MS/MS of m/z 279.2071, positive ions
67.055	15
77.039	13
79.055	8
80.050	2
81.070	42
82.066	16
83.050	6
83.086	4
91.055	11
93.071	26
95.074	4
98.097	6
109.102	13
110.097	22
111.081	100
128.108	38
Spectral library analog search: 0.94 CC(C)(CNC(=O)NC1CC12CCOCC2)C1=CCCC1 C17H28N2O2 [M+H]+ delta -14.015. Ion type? [M+H]+. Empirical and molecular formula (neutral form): C16H26N2O2. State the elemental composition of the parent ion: C16H27N2O2+. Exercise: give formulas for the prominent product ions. 128.108 C7H14NO+; 111.081 C7H11O+; 81.070 C6H9+. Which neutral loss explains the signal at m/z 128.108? C9H13NO. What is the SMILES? O=C(NC1CCC2(CC1)CC2)NC1CC12CCOCC2. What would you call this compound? 3-{6-oxaspiro[2.5]octan-1-yl}-1-{spiro[2.5]octan-6-yl}urea. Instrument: Bruker timsTOF Pro 2. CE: 40 eV. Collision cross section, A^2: 172.1.
